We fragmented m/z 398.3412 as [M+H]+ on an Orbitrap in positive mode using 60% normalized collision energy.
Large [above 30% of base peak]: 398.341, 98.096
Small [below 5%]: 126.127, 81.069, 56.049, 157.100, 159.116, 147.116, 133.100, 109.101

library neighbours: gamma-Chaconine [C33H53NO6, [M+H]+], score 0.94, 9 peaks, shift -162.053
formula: C27H43NO
class: Lipids and lipid-like molecules > Steroids and steroid derivatives
groups: alcohol, tertiary amine, piperidine, pyrrolidine, steroid-type tetracycle
smiles: CC1CCC2C(C)C3C(CC4C5CC=C6CC(O)CCC6(C)C5CCC43C)N2C1
name: Solanidine
reported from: Solanum tuberosum, Veratrum taliense, among others
